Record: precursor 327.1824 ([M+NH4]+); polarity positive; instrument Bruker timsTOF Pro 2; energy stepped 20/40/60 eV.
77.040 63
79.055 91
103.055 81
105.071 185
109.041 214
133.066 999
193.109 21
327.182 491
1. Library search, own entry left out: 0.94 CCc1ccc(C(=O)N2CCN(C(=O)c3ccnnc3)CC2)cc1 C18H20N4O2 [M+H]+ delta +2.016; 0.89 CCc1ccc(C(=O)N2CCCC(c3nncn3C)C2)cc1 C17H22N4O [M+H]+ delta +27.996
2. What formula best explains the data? C18H19N3O2
3. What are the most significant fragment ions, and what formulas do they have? 133.066 C9H9O+, 105.071 C8H9+, 103.055 C8H7+, 79.055 C6H7+, 77.040 C6H5+
4. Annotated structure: Cc1ccn(C)c1C(=O)N1CCOC(c2cccc(C#N)c2)C1
5. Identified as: 3-[4-(1,3-dimethyl-1H-pyrrole-2-carbonyl)morpholin-2-yl]benzonitrile
